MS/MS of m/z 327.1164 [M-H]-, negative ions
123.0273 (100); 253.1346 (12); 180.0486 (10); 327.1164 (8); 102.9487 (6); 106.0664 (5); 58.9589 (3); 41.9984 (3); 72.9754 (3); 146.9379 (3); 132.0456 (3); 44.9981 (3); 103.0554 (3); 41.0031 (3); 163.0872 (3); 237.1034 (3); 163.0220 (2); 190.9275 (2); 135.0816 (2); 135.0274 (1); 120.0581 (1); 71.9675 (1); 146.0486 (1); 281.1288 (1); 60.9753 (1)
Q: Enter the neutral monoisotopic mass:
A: 328.1245
Q: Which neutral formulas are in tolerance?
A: C18H20N2O2S (-2.7 ppm), C9H22FN6O2PS (-3.0 ppm), C18H17FN2O3 (+4.1 ppm); 32 CHNOPSFCl formulas within 5 ppm
Q: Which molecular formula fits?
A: C18H20N2O2S
Q: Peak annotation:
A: 180.0486 C9H10NOS-; 123.0273 C7H7S-; 106.0664 C7H8N-; 72.9754 C2HOS-; 41.9984 CNO-
Q: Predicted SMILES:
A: COc1cc(C=NNC(=O)CSc2ccccc2C)ccc1C
Q: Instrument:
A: Orbitrap ID-X, MSn scans merged into one pseudo-MS2
Q: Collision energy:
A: stepped or merged NCE 20/30/40/60
